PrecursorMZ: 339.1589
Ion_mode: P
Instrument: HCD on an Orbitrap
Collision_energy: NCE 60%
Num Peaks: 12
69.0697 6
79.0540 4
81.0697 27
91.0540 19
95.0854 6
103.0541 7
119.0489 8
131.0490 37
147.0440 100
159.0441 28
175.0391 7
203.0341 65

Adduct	[M+H]+
Neutral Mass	338.1518
Formula	C21H22O4
Class	Terpene lactones
Smiles	CC(C)=CCCC(C)=CCOc1c2ccoc2cc2oc(=O)ccc12
Name	Bergamottin
Main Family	Rutaceae
